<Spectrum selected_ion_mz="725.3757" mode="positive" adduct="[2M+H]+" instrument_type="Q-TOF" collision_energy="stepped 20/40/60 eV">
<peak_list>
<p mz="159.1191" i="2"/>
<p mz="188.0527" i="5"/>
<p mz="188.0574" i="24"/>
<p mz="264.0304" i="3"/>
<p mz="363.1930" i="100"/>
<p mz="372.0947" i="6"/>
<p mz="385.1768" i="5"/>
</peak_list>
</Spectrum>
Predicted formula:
C20H22N6O
Main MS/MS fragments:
363.1930 C20H23N6O+; 188.0574 C8H6N5O+
What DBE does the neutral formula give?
13
Any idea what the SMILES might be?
O=C(NCC1CCc2ccccc2CC1)Nc1cnn(-c2ncccn2)c1
